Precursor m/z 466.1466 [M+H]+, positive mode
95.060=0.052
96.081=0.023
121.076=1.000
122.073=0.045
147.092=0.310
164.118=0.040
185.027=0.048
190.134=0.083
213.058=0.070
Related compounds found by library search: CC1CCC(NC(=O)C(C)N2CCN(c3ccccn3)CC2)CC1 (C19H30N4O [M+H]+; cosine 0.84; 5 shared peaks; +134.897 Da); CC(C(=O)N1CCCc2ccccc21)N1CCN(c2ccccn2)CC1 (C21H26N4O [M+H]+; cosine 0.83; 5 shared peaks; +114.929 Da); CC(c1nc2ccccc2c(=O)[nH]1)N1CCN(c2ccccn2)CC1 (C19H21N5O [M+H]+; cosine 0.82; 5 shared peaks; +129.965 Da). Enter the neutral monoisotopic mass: 465.1392. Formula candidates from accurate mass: C21H27N3O5S2 (+0.2 ppm), C23H22F3NO6 (-1.3 ppm), C19H28ClNO10 (-1.8 ppm), C18H20FN7O7 (-3.2 ppm); 136 CHNOPSFCl formulas within 5 ppm. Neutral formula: C21H27N3O5S2. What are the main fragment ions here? 213.058 C10H13O3S+, 190.134 C11H16N3+, 185.027 C8H9O3S+, 164.118 C9H14N3+, 147.092 C9H11N2+, 122.073 C8H10O+, 121.076 C7H9N2+, 95.060 C5H7N2+. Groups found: sulfone, tertiary amine, benzene ring, pyridine, piperazine. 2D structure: c1cccnc1N1CCN(C2CS(=O)(=O)CC2S(=O)(=O)c2ccc(OCC)cc2)CC1. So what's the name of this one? (3R,4S)-3-[(4-ethoxyphenyl)sulfonyl]-4-[4-(2-pyridyl)piperazino]tetrahydro-1H-1lambda~6~-thiophene-1,1-dione. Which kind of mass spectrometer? Orbitrap ID-X. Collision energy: NCE 45%.
